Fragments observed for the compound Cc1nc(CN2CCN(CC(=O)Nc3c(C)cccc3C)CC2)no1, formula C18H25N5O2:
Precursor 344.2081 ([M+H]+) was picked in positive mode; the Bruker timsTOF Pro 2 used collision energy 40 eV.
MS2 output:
strong:
98.0848 111.0925
medium:
82.0662 83.0614 97.0770 134.0973 153.1141 195.1246 260.1759
weak:
96.0454 96.0692 132.0813 139.0872 152.0820 160.0769 177.1141 186.0925 188.1075 203.1182 217.1339
